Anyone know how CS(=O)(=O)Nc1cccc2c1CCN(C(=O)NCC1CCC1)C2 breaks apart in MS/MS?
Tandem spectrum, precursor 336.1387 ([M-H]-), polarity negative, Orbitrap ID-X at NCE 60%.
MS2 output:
big peaks (over 30%): 78.9855,63.9620
mid-size peaks (5 to 30%): 225.0706,147.0926,76.9698
small peaks (up to 5%): 145.0769,146.0848
